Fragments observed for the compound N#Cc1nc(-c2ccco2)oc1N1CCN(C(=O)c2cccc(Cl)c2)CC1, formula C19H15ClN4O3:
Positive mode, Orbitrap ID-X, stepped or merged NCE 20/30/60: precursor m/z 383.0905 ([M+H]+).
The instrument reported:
95.0124 21
129.0097 165
138.9940 999
139.0055 183
182.0362 77
201.0526 32
244.0949 23
383.0897 161
